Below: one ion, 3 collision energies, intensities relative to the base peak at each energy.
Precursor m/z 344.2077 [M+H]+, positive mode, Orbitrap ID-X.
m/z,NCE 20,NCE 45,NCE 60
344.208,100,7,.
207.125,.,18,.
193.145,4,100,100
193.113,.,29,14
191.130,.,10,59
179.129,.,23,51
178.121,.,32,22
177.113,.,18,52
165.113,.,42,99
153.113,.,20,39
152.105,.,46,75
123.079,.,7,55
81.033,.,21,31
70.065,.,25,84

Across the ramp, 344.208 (C18H26N5O2+) is the base peak at the low end and 193.145 (C10H17N4+) at the high end.
1. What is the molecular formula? C18H25N5O2
2. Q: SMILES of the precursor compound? c1(C)noc(C)c1CCC(=O)N1CCC(c2nc(C3CC3)n[nH]2)CC1
3. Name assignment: 1-[4-(5-CYCLOPROPYL-4H-1,2,4-TRIAZOL-3-YL)PIPERIDIN-1-YL]-3-(3,5-DIMETHYL-1,2-OXAZOL-4-YL)PROPAN-1-ONE
